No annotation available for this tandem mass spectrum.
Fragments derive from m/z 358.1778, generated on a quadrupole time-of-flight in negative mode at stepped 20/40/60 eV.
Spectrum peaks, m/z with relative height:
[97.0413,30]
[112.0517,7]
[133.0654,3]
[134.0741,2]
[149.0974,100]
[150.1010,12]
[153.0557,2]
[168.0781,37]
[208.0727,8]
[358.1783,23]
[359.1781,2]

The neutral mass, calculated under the [M-H]- assumption, is 358.1778 + 1.0073 = 359.1851 Da.
At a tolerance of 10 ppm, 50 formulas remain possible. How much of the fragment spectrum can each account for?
C12H25N9O2S -0.3 ppm, 99%
C19H25N3O4 +1.6 ppm, 99%
C16H26FN3O5 -1.6 ppm, 99%
Parsimony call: C19H25N3O4 (+1.6 ppm, RDBE 9) beats C12H25N9O2S, which covers the fragments equally but needs more heteroatom kinds.
Major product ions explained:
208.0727 C9H10N3O3-, loss of C10H14O
168.0781 C7H10N3O2-, loss of C12H14O2
149.0974 C10H13O-, loss of C9H11N3O3
97.0413 C4H5N2O-, loss of C15H19NO3
Q: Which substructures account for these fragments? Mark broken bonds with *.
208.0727 *CC(=O)N(C)CC(=O)Nc1cc(C)on1
168.0781 *N(C)CC(=O)Nc1cc(C)on1
149.0974 *Oc1ccc(C(C)(C)C)cc1
97.0413 *Nc1cc(C)on1
Annotated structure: 2-(4-tert-butylphenoxy)-N-methyl-N-{[(5-methyl-1,2-oxazol-3-yl)carbamoyl]methyl}acetamide (C19H25N3O4), Cc1cc(NC(=O)CN(C)C(=O)COc2ccc(C(C)(C)C)cc2)no1
